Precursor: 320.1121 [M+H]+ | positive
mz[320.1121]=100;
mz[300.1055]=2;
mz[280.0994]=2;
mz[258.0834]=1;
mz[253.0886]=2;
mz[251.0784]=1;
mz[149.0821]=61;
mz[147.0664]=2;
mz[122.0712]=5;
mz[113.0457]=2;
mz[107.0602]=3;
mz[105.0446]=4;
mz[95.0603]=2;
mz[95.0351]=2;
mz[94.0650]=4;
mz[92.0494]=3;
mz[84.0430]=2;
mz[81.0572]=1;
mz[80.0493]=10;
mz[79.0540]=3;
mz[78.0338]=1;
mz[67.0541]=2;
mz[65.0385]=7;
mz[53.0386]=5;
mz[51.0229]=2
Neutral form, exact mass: 319.1045. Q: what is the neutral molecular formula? C15H12F3N5. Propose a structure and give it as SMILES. FC(F)(F)c1cccc(Nc2c3c(nc4ncnn24)CCC3)c1. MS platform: Orbitrap ID-X, MSn scans merged into one pseudo-MS2. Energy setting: NCE 20/40/60 merged.
